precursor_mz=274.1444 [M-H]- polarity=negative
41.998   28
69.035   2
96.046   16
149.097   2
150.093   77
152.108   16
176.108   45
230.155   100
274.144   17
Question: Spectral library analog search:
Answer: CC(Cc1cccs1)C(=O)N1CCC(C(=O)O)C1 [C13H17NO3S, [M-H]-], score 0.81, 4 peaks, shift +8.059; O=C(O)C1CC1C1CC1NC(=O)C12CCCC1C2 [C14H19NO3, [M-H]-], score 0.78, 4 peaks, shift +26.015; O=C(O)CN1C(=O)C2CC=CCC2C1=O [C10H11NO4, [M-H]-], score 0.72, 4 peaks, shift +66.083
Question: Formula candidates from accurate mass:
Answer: C14H23F2NS (-0.9 ppm), C11H22ClN5O (+1.4 ppm), C16H21NO3 (-1.7 ppm), C9H18FN7O2 (+3.9 ppm); 7 CHNOPSFCl formulas within 5 ppm
Question: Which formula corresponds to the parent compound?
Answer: C16H21NO3
Question: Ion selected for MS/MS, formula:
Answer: C16H20NO3-
Question: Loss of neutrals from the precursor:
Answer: CO2 (carbon dioxide) to 230.155
Question: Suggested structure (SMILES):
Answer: O=C(O)C1CC=CC(NC(=O)C2CC3C=CC2CC3)C1
Question: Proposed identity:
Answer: (1RS,5SR)-5-[(1RS&,2RS&,4RS&)-bicyclo[2.2.2]oct-5-ene-2-amido]cyclohex-3-ene-1-carboxylic acid
Question: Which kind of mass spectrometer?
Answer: Orbitrap ID-X, MSn scans merged into one pseudo-MS2
Question: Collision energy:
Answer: NCE 20/30/40/60 merged
